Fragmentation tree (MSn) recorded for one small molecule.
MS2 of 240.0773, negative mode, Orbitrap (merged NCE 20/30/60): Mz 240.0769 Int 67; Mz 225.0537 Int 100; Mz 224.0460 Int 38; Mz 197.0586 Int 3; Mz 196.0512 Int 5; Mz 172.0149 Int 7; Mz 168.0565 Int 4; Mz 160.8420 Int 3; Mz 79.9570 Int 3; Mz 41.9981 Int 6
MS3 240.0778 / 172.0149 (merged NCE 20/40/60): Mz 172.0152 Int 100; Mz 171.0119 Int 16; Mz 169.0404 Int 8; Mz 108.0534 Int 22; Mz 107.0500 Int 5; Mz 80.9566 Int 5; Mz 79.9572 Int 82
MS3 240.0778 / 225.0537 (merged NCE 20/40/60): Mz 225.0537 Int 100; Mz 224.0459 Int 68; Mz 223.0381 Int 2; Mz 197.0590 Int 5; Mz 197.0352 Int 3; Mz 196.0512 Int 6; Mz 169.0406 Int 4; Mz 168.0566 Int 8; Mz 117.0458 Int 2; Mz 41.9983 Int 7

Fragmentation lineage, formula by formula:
C13H10N3O2-, minus CH3 gives C12H7N3O2-
Adduct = [M-H]-
Formula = C13H11N3O2
Smiles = COc1ccc2c(c1)C(=Cc1cnc[nH]1)C(=O)N2
